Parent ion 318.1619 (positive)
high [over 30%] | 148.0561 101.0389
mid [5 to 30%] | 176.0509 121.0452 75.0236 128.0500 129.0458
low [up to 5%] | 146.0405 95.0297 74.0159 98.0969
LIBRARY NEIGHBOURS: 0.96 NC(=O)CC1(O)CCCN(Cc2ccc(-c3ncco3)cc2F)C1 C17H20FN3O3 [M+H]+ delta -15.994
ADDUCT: [M+H]+
CANDIDATE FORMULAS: C11H26Cl2FN5 (-1.0 ppm), C8H22F2N7O2P (+1.8 ppm), C17H20FN3O2 (+2.1 ppm), C12H26F2NO4P (-6.7 ppm), C15H19F4N3 (+9.8 ppm); 29 CHNOPSFCl formulas within 10 ppm
FORMULA: C17H20FN3O2
FRAGMENTS: 176.0509 C10H7FNO+, 148.0561 C9H7FN+, 128.0500 C9H6N+, 121.0452 C8H6F+
SMILES: CC1(C(N)=O)CCCCN1Cc1ccc(-c2ncco2)cc1F
INSTRUMENT: Bruker timsTOF Pro 2
COLLISION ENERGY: 60 eV
CCS: 174.8
